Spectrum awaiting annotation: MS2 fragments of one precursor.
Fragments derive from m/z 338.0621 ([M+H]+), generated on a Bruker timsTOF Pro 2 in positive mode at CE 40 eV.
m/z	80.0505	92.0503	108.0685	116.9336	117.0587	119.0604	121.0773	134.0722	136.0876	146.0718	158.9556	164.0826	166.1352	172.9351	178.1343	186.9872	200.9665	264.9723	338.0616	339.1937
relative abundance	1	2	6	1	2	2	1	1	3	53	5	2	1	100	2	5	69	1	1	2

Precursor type [M+H]+; M(neutral) = 338.0621 - 1.0073 = 337.0548 Da.
Allowing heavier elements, C13H16BrN5O fits at +3.0 ppm (RDBE 8).
Subformula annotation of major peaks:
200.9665 C6H6BrN2O+, loss of C7H11N3
172.9351 C4H2BrN2O+, loss of C9H15N3
158.9556 C4H4BrN2+, loss of C9H13N3O
146.0718 C8H8N3+, loss of C5H9BrN2O
136.0876 C7H10N3+, loss of C6H7BrN2O
108.0685 C6H8N2+, loss of C7H9BrN3O
Best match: CCn1ncc(Br)c1C(=O)Nc1cccnc1N(C)C [C13H16BrN5O]
